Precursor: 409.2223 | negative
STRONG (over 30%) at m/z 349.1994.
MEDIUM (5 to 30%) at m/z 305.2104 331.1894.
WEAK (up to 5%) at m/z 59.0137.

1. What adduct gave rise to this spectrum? [M-H]-
2. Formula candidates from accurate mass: C16H35N4O6P (+0.4 ppm), C22H34O7 (-2.1 ppm), C13H28F2N10O3 (-4.4 ppm); 36 CHNOPSFCl formulas within 5 ppm
3. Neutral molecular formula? C22H34O7
4. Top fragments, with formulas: 349.1994 C20H29O5-, 331.1894 C20H27O4-, 305.2104 C19H29O3-
5. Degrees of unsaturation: 6
6. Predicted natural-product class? Shikimates and Phenylpropanoids > Phenolic acids (C6-C1) > Simple phenolic acids
7. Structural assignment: CC(=O)OC(CCCCCCCCCC(C)O)Cc1cc(O)cc(O)c1C(=O)O
8. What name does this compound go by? 2-[(2R,12S)-2-acetyloxy-12-hydroxytridecyl]-4,6-dihydroxybenzoic acid
9. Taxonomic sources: Ononis viscosa
10. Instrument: Orbitrap ID-X
11. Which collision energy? NCE 30%
